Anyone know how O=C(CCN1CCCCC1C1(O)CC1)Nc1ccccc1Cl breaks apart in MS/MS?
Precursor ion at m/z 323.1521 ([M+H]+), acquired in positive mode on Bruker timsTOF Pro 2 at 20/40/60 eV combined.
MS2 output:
minor [<5%]: 170.037 [C8H9ClNO+]; 81.071 [C6H9+]; 128.027 [C6H7ClN+]; 79.055 [C6H7+]; 136.113 [C9H14N+]; 67.055 [C5H7+]; 126.092 [C7H12NO+]; 137.097 [C9H13O+]; 125.097 [C8H13O+]; 93.058 [C6H7N+]; 77.039 [C6H5+] | moderate [5-30%]: 95.086 [C7H11+]; 91.055 [C7H7+]; 305.142 [C17H22ClN2O+]; 98.097 [C6H12N+]; 93.071 [C7H9+]; 119.086 [C9H11+]; 109.102 [C8H13+] | major [>30%]: 154.123 [C9H16NO+]; 323.153 [C17H24ClN2O2+]
